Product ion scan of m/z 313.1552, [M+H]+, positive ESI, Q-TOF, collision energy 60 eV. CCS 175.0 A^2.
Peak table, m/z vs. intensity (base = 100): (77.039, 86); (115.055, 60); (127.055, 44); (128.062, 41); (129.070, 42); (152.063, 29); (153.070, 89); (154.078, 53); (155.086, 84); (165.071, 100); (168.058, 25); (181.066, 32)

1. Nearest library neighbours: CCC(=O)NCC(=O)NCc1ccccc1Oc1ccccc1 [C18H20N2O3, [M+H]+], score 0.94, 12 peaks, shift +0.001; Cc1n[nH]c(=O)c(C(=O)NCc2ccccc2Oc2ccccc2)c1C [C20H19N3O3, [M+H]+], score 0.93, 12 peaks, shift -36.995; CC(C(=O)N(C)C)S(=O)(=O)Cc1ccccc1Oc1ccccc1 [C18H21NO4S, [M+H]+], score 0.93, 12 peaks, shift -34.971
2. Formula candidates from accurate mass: C18H20N2O3 (+1.7 ppm), C9H25N6O2PS (-5.8 ppm), C16H17FN6 (-6.2 ppm), C13H26FO5P (-7.3 ppm); 37 CHNOPSFCl formulas within 10 ppm
3. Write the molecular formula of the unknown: C18H20N2O3
4. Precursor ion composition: C18H21N2O3+
5. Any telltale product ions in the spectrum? 77.039 = phenyl
6. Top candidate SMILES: CC(=O)NCCC(=O)NCc1ccccc1Oc1ccccc1
